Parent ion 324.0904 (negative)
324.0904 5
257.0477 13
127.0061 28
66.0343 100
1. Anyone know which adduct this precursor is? [M-H]-
2. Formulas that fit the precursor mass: C18H16ClN3O (-1.6 ppm), C9H18F3NO8 (-2.4 ppm), C7H18ClF2N5O5 (+3.8 ppm); 25 CHNOPSFCl formulas within 5 ppm
3. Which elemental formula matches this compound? C18H16ClN3O
4. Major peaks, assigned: 257.0477 C14H10ClN2O-; 66.0343 C4H4N-
5. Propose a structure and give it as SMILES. O=C(Nc1ccc(Cl)nc1)C(Cc1ccccc1)n1cccc1
6. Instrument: Orbitrap ID-X
7. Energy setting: 45% (normalized)
